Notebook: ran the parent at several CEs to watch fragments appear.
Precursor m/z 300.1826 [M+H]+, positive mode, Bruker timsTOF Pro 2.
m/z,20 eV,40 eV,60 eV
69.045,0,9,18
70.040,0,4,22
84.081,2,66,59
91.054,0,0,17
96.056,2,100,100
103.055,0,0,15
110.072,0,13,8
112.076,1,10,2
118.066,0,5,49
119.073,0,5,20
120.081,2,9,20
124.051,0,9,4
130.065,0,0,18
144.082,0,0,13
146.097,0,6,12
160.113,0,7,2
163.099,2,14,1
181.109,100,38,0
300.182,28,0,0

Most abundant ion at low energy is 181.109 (C8H13N4O+); at high energy it is 96.056 (C4H6N3+).
- Assign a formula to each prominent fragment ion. 181.109 C8H13N4O+; 163.099 C8H11N4+; 146.097 C10H12N+; 144.082 C10H10N+; 130.065 C9H8N+; 120.081 C8H10N+; 119.073 C8H9N+; 118.066 C8H8N+
- Formula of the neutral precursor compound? C16H21N5O
- SMILES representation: CC(CNC(=O)C(C)n1cncn1)N1CCc2ccccc21
